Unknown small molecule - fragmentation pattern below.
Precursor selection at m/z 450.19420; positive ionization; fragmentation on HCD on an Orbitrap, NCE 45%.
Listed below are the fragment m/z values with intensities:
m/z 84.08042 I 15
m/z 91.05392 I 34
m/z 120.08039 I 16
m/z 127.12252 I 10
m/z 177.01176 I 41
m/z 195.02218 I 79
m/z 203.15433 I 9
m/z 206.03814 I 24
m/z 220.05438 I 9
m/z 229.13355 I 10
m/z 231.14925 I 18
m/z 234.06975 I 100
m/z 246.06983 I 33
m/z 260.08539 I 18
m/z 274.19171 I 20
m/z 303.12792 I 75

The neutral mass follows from [M+H]+ as 450.19420 - 1.0073 = 449.1869 Da.
Formula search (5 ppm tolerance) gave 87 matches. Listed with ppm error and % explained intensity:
C15H27N7O9 -0.2 ppm, 94%
C24H24FN5O3 +1.3 ppm, 87%
C16H25F6N5O3 +1.7 ppm, 87%
C19H28ClN9S -1.7 ppm, 85%
C24H27N5O2S -3.6 ppm, 100%
No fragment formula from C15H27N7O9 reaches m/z 274.19171, yet C24H27N5O2S explains it as C16H24N3O+.
Of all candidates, C24H27N5O2S explains the product ions best (-3.6 ppm, RDBE 14).
What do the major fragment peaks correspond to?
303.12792 C15H19N4OS+, loss of C9H9NO
274.19171 C16H24N3O+, loss of C8H4N2OS
246.06983 C12H12N3OS+, loss of C12H16N2O
234.06975 C11H12N3OS+, loss of C13H16N2O
206.03814 C9H8N3OS+, loss of C15H20N2O
177.01176 C8H5N2OS+, loss of C16H23N3O
91.05392 C7H7+, loss of C17H21N5O2S; benzyl/tropylium
Confirmed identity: 1-BENZYL-3-{4-[3-(THIOPHEN-2-YL)-1H-PYRAZOLE-5-CARBONYL]-1,4-DIAZEPAN-1-YL}PYRROLIDIN-2-ONE, C24H27N5O2S, O=C(c1cc(-c2cccs2)[nH]n1)N1CCCN(C2CCN(Cc3ccccc3)C2=O)CC1
